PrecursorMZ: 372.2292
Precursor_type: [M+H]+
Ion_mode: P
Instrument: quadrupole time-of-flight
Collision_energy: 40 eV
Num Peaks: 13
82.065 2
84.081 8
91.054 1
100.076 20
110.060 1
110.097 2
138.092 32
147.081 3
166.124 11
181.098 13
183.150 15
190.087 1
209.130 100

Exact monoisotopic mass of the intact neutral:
371.2209
Formula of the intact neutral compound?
C21H29N3O3
Major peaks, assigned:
209.130 C11H17N2O2+, 183.150 C10H19N2O+, 181.098 C9H13N2O2+, 138.092 C8H12NO+, 100.076 C5H10NO+
Library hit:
N-[(3,4-dihydro-2H-1-benzopyran-4-yl)methyl]-2-oxo-[1,4'-bipiperidine]-1'-carboxamide
Top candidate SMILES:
O=C(NCC1CCOc2ccccc21)N1CCC(N2CCCCC2=O)CC1
